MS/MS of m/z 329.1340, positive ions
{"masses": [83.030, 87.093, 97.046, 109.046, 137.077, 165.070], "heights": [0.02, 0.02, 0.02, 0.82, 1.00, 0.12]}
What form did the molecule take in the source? [M+H]+. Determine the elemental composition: C15H21FN2O3S. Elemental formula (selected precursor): C15H22FN2O3S+. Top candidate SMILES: CC(C)(C(=O)N1CCC(NS(C)(=O)=O)C1)c1cccc(F)c1. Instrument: Bruker timsTOF Pro 2. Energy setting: 40 eV. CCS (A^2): 171.3.
